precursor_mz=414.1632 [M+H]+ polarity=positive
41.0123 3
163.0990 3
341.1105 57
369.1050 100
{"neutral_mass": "413.1562", "candidate_formulas": "C15H21F2N9OS (+0.3 ppm), C19H22F3N3O4 (-0.8 ppm), C18H20FN9S (+3.1 ppm), C16H31NO7S2 (+4.2 ppm); 71 CHNOPSFCl formulas within 5 ppm", "formula": "C19H22F3N3O4", "fragments": "369.1050 C17H16F3N2O4+, 341.1105 C16H16F3N2O3+", "smiles": "COCCN(CC(=O)N(C)C)C(=O)c1nc(-c2cccc(C(F)(F)F)c2)oc1C", "instrument": "Orbitrap ID-X", "collision_energy": "NCE 15"}
